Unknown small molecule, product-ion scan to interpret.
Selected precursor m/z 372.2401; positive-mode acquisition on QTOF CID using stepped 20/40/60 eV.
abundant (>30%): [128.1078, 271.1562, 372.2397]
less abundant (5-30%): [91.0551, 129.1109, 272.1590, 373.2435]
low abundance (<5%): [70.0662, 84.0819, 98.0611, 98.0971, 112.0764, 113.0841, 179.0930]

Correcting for [M+H]+, the parent compound comes out at 372.2401 - 1.0073 = 371.2328 Da.
Mass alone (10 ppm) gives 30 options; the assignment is C20H29N5O2, error +1.9 ppm, RDBE 9.
Fragment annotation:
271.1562 C15H19N4O+, loss of C5H11NO
128.1078 C7H14NO+, loss of C13H16N4O
98.0971 C6H12N+, loss of C14H18N4O2
91.0551 C7H7+, loss of C13H23N5O2; benzyl/tropylium
Likely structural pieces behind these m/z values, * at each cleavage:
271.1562 *CCN1CCOCC1c1ncn(Cc2ccccc2)n1
128.1078 *CCN1CCOC(C)C1
91.0551 *Cc1ccccc1
The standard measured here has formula C20H29N5O2 and structure CC1CN(CCN2CCOCC2c2ncn(Cc3ccccc3)n2)CCO1.
